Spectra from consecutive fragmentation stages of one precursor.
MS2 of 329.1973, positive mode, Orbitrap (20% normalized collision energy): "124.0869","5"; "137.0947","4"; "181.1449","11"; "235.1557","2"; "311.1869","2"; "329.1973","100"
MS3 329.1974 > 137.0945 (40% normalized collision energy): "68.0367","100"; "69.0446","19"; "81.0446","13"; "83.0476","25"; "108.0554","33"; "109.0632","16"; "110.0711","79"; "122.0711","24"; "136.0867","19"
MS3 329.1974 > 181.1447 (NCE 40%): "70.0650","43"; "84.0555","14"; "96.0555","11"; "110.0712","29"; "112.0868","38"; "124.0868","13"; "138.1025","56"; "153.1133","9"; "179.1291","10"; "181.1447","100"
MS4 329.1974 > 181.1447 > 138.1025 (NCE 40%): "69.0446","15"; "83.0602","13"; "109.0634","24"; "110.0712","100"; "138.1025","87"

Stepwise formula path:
C18H25N4O2+ -(C11H14NO2)-> C7H11N3+
C18H25N4O2+ -(C9H8O2)-> C9H17N4+ -(C2H5N)-> C7H12N3+
{"adduct": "[M+H]+", "formula": "C18H24N4O2", "smiles": "N1(c2nccn2CC)CCN(C(=O)C(C)Oc2ccccc2)CC1"}
